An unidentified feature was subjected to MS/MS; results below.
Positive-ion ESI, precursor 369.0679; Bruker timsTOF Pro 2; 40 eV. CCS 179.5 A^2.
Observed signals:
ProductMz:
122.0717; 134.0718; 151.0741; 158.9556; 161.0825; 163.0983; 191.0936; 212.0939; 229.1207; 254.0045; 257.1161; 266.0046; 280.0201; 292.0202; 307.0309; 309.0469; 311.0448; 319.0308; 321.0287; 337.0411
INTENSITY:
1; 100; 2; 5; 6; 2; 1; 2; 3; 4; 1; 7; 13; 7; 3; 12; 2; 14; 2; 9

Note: [M+H]+ assumed; M = 369.0679 - 1.0073 = 368.0606 Da.
Allowing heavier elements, C13H17BrN6O2 fits at +2.7 ppm (RDBE 8).
Product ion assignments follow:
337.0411 C12H14BrN6O+, loss of methanol (CH4O)
319.0308 C12H12BrN6+, loss of CH6O2
309.0469 C11H14BrN6+, loss of C2H4O2
161.0825 C8H9N4+, loss of C5H9BrN2O2
134.0718 C7H8N3+, loss of C6H10BrN3O2
Substructure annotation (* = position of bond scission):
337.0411 *Cc1nc2n(n1)CC(NC(=O)Cn1cc(Br)cn1)CC2
134.0718 *Cc1nc2n(n1)CC(*)CC2
Record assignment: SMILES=COCc1nc2n(n1)CC(NC(=O)Cn1cc(Br)cn1)CC2; formula=C13H17BrN6O2
